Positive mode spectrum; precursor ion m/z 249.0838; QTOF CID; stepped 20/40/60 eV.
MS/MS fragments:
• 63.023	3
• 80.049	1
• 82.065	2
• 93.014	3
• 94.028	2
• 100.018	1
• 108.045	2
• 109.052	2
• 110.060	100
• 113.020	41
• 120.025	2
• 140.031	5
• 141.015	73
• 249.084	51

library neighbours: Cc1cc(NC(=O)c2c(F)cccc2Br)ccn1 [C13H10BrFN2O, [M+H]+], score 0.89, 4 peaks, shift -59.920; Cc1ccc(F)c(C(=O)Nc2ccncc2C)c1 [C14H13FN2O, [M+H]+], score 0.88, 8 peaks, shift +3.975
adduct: [M+H]+
formula: C13H10F2N2O
fragments: 141.015 C7H3F2O+; 140.031 C7H4F2N+; 113.020 C6H3F2+
rdbe: 9
groups: amide; benzene ring; pyridine; aryl fluoride
name: 2,6-difluoro-N-(3-methylpyridin-4-yl)benzamide
smiles: Cc1cnccc1NC(=O)c1c(F)cccc1F
